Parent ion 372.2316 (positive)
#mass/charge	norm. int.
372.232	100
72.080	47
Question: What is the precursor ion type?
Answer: [M+H]+
Question: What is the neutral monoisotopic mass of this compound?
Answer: 371.2249
Question: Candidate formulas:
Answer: C18H33N3O3S (+0.2 ppm), C26H29NO (-1.6 ppm), C21H29F4N (+1.9 ppm), C18H36ClF2NS (+4.9 ppm), C14H32F2N5O2P (-5.0 ppm); 22 CHNOPSFCl formulas within 5 ppm
Question: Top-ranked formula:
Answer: C26H29NO
Question: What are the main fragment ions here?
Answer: 72.080 C4H10N+
Question: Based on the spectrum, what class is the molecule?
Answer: Phenylpropanoids and polyketides > Stilbenes
Question: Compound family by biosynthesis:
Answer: Shikimates and Phenylpropanoids > Flavonoids > Chalcones
Question: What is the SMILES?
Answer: c1cccc(C(CC)=C(c2ccccc2)c2ccc(OCCN(C)C)cc2)c1
Question: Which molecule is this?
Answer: tamoxifen
Question: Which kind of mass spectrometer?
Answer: Orbitrap ID-X
Question: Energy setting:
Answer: NCE 20
